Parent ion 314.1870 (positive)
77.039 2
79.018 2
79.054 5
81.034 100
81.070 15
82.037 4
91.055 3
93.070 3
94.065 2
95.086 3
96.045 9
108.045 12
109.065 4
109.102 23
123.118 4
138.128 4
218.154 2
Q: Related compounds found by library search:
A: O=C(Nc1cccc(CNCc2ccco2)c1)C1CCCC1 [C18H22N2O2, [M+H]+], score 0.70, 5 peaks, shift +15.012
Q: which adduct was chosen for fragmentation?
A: [M+H]+
Q: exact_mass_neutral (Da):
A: 313.1790
Q: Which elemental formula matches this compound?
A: C18H23N3O2
Q: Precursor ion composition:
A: C18H24N3O2+
Q: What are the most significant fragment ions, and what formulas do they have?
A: 109.102 C8H13+; 108.045 C6H6NO+; 96.045 C5H6NO+; 81.070 C6H9+; 81.034 C5H5O+
Q: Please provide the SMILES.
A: CC1(C)CN(C(=O)c2ccc(Cn3cccn3)o2)C2CCCC21
Q: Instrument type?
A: Bruker timsTOF Pro 2
Q: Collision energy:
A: 60 eV
Q: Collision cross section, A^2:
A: 176.0
